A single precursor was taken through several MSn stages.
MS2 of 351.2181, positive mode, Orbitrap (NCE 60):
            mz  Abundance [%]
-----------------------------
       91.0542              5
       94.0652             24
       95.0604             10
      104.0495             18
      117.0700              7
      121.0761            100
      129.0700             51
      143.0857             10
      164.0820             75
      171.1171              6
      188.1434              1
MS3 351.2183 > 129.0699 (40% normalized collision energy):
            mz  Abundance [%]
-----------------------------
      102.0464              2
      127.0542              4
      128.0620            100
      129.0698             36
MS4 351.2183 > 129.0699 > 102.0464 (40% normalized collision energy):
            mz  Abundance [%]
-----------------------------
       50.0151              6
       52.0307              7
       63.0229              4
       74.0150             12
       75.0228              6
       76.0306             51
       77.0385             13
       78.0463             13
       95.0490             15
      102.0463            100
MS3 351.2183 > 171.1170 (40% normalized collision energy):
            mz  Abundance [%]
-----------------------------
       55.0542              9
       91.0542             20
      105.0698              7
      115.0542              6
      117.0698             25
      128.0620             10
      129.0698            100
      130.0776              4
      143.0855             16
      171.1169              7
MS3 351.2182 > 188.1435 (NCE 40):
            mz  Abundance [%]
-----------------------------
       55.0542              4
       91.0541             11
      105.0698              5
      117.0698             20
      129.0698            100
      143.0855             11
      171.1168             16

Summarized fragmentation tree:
C21H27N4O+ -(C11H18N4O)-> C10H9+ -(C2H3)-> C8H6+
C21H27N4O+ -(C8H12N4O)-> C13H15+
C21H27N4O+ -(C8H9N3O)-> C13H18N+
What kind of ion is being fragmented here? [M+H]+
Proposed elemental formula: C21H26N4O
Compound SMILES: O=C(NC1CCc2nc[nH]c2C1)NC1C2CCC1Cc1ccccc1C2
